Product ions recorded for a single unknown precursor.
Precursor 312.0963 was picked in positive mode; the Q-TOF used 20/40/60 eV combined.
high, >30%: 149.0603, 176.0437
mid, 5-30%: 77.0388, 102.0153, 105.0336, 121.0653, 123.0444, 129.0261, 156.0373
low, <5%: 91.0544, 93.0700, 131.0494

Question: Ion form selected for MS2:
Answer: [M+H]+
Question: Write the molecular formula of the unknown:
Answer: C14H12F3N3O2
Question: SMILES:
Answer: FC(F)(F)c1ccnc(NCc2ccc3c(c2)OCCO3)n1
Question: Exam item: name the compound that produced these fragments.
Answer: N-[(2,3-dihydro-1,4-benzodioxin-6-yl)methyl]-4-(trifluoromethyl)pyrimidin-2-amine
